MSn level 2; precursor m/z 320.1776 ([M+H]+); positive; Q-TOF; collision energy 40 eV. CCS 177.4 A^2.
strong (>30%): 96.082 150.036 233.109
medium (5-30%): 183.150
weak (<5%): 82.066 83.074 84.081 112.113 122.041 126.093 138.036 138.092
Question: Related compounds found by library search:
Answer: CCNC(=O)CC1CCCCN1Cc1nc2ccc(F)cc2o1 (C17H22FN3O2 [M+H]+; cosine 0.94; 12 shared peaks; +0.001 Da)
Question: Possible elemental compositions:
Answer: C14H23F2N3O3 (-1.3 ppm), C17H22FN3O2 (+2.3 ppm), C15H27FNO3P (-2.9 ppm); 23 CHNOPSFCl formulas within 10 ppm
Question: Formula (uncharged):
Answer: C17H22FN3O2
Question: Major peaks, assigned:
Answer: 233.109 C13H14FN2O+, 183.150 C10H19N2O+, 150.036 C8H5FNO+, 96.082 C6H10N+, 83.074 C5H9N+
Question: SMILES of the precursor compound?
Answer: CCNC(=O)CC1CCCCN1Cc1nc2cc(F)ccc2o1
Question: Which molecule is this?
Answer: N-ethyl-2-{1-[(5-fluoro-1,3-benzoxazol-2-yl)methyl]piperidin-2-yl}acetamide
